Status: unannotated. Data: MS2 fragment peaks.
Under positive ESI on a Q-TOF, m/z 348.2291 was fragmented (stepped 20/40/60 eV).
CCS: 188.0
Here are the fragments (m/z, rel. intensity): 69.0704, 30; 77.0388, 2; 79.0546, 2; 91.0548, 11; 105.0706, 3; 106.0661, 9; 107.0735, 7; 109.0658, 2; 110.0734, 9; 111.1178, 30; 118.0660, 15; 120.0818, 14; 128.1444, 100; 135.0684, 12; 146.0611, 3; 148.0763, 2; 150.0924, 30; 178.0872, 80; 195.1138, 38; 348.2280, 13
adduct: [M+H]+
formula: C19H29N3O3
smiles: COCC(=O)Nc1cccc(CNC(=O)NCC2CCC(C)CC2)c1
name: 2-methoxy-N-{3-[({[(4-methylcyclohexyl)methyl]carbamoyl}amino)methyl]phenyl}acetamide
